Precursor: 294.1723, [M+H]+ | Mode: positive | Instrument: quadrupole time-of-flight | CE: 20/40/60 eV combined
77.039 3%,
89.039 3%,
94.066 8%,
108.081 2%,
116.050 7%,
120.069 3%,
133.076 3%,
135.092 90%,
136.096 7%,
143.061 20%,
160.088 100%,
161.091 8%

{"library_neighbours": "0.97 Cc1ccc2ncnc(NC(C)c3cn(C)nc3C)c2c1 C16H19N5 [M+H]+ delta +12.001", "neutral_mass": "293.1640", "candidate_formulas": "C16H24ClN3 (-2.9 ppm), C17H19N5 (+3.3 ppm), C12H25FN3O2P (-6.2 ppm), C13H25ClFN3O (-6.8 ppm), C15H29Cl2N (-9.1 ppm); 15 CHNOPSFCl formulas within 10 ppm", "formula": "C17H19N5", "diagnostic_ions": "77.039 = phenyl", "smiles": "n1c2c(cn1C)C(Nc1ncnc3cccc(C)c13)CCC2"}
